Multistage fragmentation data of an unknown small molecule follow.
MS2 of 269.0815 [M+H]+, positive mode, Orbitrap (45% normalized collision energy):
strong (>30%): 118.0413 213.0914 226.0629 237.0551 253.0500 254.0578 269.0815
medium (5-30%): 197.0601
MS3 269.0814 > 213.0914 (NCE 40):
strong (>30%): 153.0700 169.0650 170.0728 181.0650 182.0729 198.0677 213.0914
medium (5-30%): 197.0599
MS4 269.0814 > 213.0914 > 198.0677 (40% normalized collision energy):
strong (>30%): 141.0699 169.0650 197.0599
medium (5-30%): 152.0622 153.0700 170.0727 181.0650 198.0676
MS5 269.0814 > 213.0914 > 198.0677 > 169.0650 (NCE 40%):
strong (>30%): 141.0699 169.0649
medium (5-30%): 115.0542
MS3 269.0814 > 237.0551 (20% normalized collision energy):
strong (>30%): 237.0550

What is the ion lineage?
C16H13O4+ -(C2O2)-> C14H13O2+ -(CH3)-> C13H10O2+ -(CHO)-> C12H9O+
C16H13O4+ -(CH4O)-> C15H9O3+
FORMULA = C16H12O4
NAME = formononetin
SMILES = COc1ccc(-c2coc3cc(O)ccc3c2=O)cc1
REPORTED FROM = Trifolium pratense, Dalbergia odorifera, Sophora flavescens and others
